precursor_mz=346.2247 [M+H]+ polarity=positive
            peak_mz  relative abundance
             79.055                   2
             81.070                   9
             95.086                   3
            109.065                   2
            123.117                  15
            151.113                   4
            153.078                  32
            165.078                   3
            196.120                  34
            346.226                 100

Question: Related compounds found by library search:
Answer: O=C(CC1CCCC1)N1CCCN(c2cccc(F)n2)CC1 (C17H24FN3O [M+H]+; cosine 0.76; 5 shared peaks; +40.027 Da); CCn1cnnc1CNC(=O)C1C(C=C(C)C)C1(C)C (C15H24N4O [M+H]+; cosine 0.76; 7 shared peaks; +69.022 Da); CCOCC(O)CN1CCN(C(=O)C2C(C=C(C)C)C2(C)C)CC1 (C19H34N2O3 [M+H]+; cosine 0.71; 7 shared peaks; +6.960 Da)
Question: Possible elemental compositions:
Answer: C13H30F3N5S (+0.1 ppm), C16H32N3O3P (-2.0 ppm), C18H27N5O2 (+2.7 ppm), C13H28ClN9 (+5.2 ppm), C13H25F2N9 (-7.7 ppm); 18 CHNOPSFCl formulas within 10 ppm
Question: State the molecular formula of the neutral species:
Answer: C18H27N5O2
Question: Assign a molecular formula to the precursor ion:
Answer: C18H28N5O2+
Question: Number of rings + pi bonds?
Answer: 8
Question: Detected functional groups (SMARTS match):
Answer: amide, lactam
Question: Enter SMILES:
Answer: CC(C)=CC1C(C(=O)N(C)Cc2nnc3n2CCN(C)C3=O)C1(C)C
Question: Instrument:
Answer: Bruker timsTOF Pro 2
Question: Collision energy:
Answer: 20/40/60 eV combined
Question: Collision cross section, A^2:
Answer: 190.9
